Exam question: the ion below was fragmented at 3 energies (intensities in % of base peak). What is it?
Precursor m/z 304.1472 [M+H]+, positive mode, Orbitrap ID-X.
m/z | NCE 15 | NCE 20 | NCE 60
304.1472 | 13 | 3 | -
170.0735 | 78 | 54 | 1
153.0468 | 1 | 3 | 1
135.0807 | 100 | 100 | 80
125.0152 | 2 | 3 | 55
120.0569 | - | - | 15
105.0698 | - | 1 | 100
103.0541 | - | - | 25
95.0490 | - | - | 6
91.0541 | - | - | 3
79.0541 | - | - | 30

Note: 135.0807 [C9H11O+] is the top peak at low CE, replaced by 105.0698 [C8H9+] once the energy is high.
Question: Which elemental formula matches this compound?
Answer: C18H22ClNO
Question: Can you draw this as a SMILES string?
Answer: COc1cccc(C(C)NCCCc2ccccc2Cl)c1
Question: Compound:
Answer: Tecalcet
